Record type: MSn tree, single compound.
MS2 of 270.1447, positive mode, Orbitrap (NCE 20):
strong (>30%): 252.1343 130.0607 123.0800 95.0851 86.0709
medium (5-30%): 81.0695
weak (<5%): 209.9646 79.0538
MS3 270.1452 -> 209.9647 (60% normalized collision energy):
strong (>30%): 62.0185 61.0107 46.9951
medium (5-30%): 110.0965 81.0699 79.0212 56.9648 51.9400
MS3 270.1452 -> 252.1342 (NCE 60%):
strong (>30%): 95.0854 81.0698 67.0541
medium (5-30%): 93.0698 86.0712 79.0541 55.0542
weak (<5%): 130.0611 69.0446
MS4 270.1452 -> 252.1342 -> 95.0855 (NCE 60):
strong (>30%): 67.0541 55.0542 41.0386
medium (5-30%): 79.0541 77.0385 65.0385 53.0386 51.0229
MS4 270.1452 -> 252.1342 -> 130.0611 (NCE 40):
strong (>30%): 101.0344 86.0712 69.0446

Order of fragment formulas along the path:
C12H20N3O4+ -(H2O)-> C12H18N3O3+ -(C5H7N3O3)-> C7H11+
C12H20N3O4+ -(H2O)-> C12H18N3O3+ -(C8H10O)-> C4H8N3O2+
Question: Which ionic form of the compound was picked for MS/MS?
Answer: [M+H]+
Question: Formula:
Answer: C12H19N3O4
Question: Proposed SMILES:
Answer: O=C(CC1(O)CCCCC1)NCCc1nc(=O)o[nH]1
